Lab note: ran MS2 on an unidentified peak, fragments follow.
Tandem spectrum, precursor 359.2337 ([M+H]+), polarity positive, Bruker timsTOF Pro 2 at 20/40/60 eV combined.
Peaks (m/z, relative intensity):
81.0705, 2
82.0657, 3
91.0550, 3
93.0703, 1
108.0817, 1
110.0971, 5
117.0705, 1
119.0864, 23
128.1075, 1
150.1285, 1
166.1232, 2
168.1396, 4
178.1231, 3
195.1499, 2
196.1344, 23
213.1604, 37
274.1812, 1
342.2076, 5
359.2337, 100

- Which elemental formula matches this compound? C21H30N2O3
- Proposed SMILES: CCc1cccc(CC(=O)N2CCC(CC3OCCC3C(N)=O)CC2)c1
